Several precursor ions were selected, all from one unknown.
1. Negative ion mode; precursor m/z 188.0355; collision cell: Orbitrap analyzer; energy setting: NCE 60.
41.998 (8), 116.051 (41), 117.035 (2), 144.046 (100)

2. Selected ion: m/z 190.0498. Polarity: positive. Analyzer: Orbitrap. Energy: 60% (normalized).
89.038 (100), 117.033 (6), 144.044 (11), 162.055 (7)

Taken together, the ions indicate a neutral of 189.0428 from 188.0355 as [M-H]-, 189.0425 from 190.0498 as [M+H]+.
1. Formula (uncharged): C10H7NO3
2. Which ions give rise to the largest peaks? from the [M+H]+ precursor, 162.055 C9H8NO2+; 144.044 C9H6NO+
3. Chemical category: Organoheterocyclic compounds / Isoquinolines and derivatives
4. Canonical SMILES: O=C(O)c1cc2ccccc2c(=O)[nH]1
